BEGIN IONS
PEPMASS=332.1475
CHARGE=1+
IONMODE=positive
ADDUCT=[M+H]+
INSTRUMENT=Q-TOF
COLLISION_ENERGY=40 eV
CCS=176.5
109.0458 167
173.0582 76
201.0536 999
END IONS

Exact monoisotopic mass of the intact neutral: 331.1395. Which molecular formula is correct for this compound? C16H20F3NO3. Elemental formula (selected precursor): C16H21F3NO3+. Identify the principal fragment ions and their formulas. 201.0536 C12H9O3+, 173.0582 C9H8F3+. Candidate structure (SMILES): COC1CC(CO)N(C(=O)c2ccc(CCC(F)(F)F)cc2)C1.
